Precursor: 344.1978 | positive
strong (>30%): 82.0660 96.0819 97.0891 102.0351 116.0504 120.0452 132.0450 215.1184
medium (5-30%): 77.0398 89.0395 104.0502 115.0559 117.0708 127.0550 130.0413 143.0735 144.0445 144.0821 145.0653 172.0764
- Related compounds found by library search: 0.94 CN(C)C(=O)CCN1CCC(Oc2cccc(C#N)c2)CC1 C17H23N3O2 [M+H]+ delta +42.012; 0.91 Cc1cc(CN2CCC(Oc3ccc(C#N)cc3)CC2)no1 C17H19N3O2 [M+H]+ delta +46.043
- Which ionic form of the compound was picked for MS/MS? [M+H]+
- How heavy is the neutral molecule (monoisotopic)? 343.1896
- Top-ranked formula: C19H25N3O3
- Formula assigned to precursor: C19H26N3O3+
- Interpreted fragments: 215.1184 C13H15N2O+; 132.0450 C8H6NO+; 120.0452 C7H6NO+; 116.0504 C8H6N+; 102.0351 C7H4N+; 97.0891 C6H11N+; 96.0819 C6H10N+; 82.0660 C5H8N+
- Compound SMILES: N#Cc1ccc(OC2CCN(CC(=O)NCC3CCCO3)CC2)cc1
- Instrument: Bruker timsTOF Pro 2
- Collision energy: 60 eV
- CCS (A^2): 198.6
